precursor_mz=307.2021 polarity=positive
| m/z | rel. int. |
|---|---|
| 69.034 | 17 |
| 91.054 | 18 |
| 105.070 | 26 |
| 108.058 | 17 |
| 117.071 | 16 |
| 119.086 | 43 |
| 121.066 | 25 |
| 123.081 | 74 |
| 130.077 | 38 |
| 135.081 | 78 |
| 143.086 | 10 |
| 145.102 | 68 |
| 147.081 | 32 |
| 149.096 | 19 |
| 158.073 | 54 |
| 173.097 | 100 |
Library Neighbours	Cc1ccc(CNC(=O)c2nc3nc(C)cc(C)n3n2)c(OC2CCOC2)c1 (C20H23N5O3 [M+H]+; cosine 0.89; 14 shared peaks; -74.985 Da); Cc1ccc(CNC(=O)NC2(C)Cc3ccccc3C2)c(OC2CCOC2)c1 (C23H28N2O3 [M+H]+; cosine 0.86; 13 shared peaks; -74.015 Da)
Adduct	[M+H]+
Candidate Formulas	C10H26N8OS (-0.7 ppm), C17H26N2O3 (+1.6 ppm), C14H30N2O3S (-9.4 ppm); 14 CHNOPSFCl formulas within 10 ppm
Formula	C17H26N2O3
Precursor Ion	C17H27N2O3+
Fragments	173.097 C12H13O+; 135.081 C9H11O+; 123.081 C8H11O+
Diagnostic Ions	91.054 = benzyl/tropylium
Smiles	CCC(C)NC(=O)NCc1ccc(C)cc1OC1CCOC1
Instrument	Bruker timsTOF Pro 2
Collision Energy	40 eV
Ccs	171.8
